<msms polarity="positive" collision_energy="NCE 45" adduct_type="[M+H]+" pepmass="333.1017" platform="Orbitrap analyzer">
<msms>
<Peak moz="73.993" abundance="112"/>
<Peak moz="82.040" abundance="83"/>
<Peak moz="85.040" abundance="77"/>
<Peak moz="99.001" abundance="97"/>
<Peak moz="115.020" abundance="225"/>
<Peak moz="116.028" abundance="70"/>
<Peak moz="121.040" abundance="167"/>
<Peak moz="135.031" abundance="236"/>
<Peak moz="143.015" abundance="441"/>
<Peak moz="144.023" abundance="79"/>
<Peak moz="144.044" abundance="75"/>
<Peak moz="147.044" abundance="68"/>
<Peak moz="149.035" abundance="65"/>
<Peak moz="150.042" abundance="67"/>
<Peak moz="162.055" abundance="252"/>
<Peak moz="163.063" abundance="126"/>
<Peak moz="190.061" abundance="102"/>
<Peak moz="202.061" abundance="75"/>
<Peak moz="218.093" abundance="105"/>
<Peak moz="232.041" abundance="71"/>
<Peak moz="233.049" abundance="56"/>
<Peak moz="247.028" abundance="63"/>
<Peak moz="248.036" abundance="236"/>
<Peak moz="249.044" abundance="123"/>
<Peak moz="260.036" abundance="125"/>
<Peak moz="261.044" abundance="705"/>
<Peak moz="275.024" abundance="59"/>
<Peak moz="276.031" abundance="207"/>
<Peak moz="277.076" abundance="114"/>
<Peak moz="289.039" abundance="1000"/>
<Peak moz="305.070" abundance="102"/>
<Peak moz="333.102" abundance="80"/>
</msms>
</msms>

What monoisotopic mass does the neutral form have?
332.0943
Fragmentation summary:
289.039 C12H9N4O3S+; 276.031 C11H8N4O3S+; 261.044 C11H9N4O2S+
Write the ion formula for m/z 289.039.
C12H9N4O3S+
Which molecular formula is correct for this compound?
C15H16N4O3S
In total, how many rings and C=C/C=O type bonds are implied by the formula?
10
Molecular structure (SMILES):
CCOc1cccc(-c2nn3c(=O)c(C)nnc3s2)c1OCC
